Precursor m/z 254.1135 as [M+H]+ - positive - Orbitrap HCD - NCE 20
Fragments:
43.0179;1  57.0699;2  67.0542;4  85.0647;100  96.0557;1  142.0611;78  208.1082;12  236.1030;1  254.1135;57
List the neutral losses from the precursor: CH2O2 (formic acid (or H2O + CO)) to 208.1082
Give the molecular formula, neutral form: C11H15N3O4
Propose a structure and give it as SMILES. n1cc(NC(=O)C2CCCCO2)cn1CC(=O)O
